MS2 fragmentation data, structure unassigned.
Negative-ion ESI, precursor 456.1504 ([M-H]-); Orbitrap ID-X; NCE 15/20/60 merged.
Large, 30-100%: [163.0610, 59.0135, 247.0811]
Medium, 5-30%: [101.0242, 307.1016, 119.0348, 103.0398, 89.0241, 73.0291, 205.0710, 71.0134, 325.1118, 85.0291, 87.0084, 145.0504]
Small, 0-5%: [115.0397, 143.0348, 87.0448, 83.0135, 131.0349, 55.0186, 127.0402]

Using [M-H]-, the arithmetic 456.1504 + 1.0073 gives 457.1577 Da for M.
5 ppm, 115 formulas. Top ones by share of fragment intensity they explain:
C15H28ClN5O9 +0.3 ppm, 100%
C14H28N5O10P +0.7 ppm, 100%
C20H27NO11 -1.6 ppm, 100%
Candidate C20H27NO11 preferred (-1.6 ppm, RDBE 8); candidates such as C15H28ClN5O9 achieve the same coverage only with more heteroatom kinds.
Interpreting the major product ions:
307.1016 C12H19O9-, loss of C8H7NO2
247.0811 C10H15O7-, loss of C10H11NO4
163.0610 C6H11O5-, loss of C14H15NO6
101.0242 C4H5O3-, loss of C16H21NO8
59.0135 C2H3O2-, loss of C18H23NO9; acetate or sugar cross-ring ion
Possible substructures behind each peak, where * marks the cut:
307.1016 *C1OC(CO)C(O)C(O)C1OC1OC(C)C(O)C(O)C1O
163.0610 *OC1OC(C)C(O)C(O)C1O
What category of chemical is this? Organooxygen compounds / Carbohydrates and carbohydrate conjugates
Result: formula C20H27NO11, SMILES c1(C(C#N)OC2OC(CO)C(O)C(O)C2OC2OC(C)C(O)C(O)C2O)ccc(O)cc1
